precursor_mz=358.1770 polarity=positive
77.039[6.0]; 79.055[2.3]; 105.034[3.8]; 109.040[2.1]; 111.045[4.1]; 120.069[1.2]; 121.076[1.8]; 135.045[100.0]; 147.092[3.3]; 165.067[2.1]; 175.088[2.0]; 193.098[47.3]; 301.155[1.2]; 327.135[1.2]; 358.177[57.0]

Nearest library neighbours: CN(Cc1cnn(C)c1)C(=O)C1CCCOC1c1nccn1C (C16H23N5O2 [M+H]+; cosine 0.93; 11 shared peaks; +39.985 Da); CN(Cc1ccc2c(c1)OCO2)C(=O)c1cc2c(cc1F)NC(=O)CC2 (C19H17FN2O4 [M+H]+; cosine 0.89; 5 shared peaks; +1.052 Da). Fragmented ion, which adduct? [M+H]+. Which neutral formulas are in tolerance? C12H29ClN5O3P (+0.2 ppm), C20H19N7 (-1.3 ppm), C19H23N3O4 (+2.4 ppm), C10H28N7O3PS (-4.1 ppm), C24H23NO2 (-8.8 ppm); 53 CHNOPSFCl formulas within 10 ppm. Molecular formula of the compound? C19H23N3O4. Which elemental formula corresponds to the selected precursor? C19H24N3O4+. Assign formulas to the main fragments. 193.098 C10H13N2O2+, 135.045 C8H7O2+, 111.045 C6H7O2+, 105.034 C7H5O+, 77.039 C6H5+. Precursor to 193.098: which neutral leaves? C9H11NO2. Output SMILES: CN(Cc1ccc2c(c1)OCO2)C(=O)C1CCCOC1c1nccn1C. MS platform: Bruker timsTOF Pro 2. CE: 20/40/60 eV combined. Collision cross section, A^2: 176.1.
